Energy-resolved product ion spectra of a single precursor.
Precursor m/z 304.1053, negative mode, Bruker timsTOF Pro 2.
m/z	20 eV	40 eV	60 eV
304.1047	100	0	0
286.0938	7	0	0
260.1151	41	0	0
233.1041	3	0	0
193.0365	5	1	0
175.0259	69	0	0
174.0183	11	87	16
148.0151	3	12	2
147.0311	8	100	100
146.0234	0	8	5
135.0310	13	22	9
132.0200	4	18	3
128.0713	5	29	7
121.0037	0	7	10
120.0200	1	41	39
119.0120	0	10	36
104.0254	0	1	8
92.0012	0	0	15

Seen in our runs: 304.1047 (C13H14N5O4-) tops the low-energy scan, 147.0311 (C6H3N4O-) tops the high-energy scan.
adduct: [M-H]-
fragments: 260.1151 C12H14N5O2-; 175.0259 C7H3N4O2-; 147.0311 C6H3N4O-; 135.0310 C5H3N4O-; 132.0200 C6H2N3O-; 128.0713 C6H10NO2-; 120.0200 C5H2N3O-; 119.0120 C7H3O2-
formula: C13H15N5O4
smiles: CC1CCC(C(=O)O)N1C(=O)Cn1[nH]cc2c(=O)ncnc1-2
